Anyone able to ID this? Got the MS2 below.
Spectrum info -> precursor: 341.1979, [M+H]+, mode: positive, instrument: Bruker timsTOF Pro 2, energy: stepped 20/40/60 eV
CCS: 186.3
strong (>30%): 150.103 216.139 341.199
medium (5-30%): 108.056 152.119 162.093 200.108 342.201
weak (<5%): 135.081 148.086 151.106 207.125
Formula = C19H24N4O2
Smiles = COc1cccc2c1CCN(C1CCCN(c3cnn(C)c3)C1=O)C2
